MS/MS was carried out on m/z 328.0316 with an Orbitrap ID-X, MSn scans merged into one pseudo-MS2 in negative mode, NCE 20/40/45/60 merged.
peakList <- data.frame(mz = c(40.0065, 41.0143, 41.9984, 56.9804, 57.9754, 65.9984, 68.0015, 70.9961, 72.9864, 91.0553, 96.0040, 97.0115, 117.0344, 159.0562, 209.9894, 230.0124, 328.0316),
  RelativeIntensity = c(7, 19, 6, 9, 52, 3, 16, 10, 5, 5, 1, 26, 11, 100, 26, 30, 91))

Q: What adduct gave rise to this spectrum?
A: [M-H]-
Q: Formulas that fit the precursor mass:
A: C9H11F3N3O5P (+0.1 ppm), C16H12ClN3OS (-0.3 ppm), C8H16ClN5O3S2 (+1.7 ppm); 41 CHNOPSFCl formulas within 5 ppm
Q: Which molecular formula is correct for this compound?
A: C16H12ClN3OS
Q: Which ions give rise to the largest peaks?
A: 209.9894 C8H5ClN3S-; 117.0344 C8H5O-; 91.0553 C7H7-; 41.9984 CNO-
Q: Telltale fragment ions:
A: 41.9984 = cyanate
Q: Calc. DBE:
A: 12
Q: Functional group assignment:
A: amide, benzene ring, aryl chloride
Q: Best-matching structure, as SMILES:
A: O=C(Cc1ccccc1)Nc1nnc(-c2ccccc2Cl)s1
